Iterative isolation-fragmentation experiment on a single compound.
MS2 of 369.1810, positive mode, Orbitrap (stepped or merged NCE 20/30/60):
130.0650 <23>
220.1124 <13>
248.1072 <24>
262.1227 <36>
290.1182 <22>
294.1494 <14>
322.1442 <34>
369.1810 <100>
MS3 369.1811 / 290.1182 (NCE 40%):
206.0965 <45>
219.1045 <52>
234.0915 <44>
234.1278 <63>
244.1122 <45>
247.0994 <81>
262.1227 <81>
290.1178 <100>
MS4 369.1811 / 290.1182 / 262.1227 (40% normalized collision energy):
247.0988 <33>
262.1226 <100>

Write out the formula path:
C21H25N2O4+, minus C2H9NO2 gives C19H16NO2+, minus CO gives C18H16NO+
Name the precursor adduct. [M+H]+
What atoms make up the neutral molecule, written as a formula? C21H24N2O4
Annotated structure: CC=C1C[N+](C)([O-])C2Cc3c([nH]c4ccccc34)C(=O)CC1C2C(=O)OC
